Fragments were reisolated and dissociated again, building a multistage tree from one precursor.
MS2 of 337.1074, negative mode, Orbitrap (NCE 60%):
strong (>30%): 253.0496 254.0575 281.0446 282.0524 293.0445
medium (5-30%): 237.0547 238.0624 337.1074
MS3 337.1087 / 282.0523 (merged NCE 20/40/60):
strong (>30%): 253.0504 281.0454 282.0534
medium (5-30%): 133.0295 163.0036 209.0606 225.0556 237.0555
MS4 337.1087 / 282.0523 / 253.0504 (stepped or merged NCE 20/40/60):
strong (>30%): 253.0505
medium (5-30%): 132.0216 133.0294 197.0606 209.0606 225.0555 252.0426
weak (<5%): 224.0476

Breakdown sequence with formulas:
C20H17O5-, minus C4H7 gives C16H10O5-, minus CHO gives C15H9O4-
adduct: [M-H]-
formula: C20H18O5
class: Phenylpropanoids and polyketides > Isoflavonoids
np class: Shikimates and Phenylpropanoids > Isoflavonoids
name: Wighteone
smiles: c1oc2cc(O)c(CC=C(C)C)c(O)c2c(=O)c1-c1ccc(O)cc1
reported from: Lupinus albus, Erythrina suberosa, Erythrina variegata and 24 more
